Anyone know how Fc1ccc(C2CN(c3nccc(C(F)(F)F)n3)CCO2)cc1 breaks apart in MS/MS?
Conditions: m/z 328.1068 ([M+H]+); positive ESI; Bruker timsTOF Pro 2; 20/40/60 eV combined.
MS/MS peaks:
30-100%: 190.060	328.108 | 5-30%: 127.055	144.039	146.053	147.040	169.045	170.053	284.081	310.097 | 0-5%: 109.046	164.045
